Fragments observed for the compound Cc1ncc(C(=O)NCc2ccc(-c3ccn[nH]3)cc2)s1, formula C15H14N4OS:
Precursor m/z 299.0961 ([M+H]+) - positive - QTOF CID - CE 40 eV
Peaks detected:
100.0219:89[C4H6NS+] 126.0016:28[C5H4NOS+] 127.0545:83 128.0623:192 129.0702:103 130.0675:27 157.0764:999[C10H9N2+]
Collision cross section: 175.1
